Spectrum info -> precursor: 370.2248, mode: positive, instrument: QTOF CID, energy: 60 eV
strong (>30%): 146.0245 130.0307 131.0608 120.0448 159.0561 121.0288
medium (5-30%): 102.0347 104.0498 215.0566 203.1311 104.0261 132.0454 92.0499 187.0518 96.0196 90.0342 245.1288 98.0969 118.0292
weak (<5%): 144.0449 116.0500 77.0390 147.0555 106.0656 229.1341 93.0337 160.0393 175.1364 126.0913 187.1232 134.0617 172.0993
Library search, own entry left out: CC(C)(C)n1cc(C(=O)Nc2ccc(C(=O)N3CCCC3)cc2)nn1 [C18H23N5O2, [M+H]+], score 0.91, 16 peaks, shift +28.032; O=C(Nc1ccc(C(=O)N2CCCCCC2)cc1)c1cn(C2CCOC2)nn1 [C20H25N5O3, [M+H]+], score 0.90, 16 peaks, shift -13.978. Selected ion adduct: [M+H]+. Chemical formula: C20H27N5O2. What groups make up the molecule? amide, benzene ring, piperidine. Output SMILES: CC1CCCCN1C(=O)c1ccc(NC(=O)c2cn(C(C)(C)C)nn2)cc1.
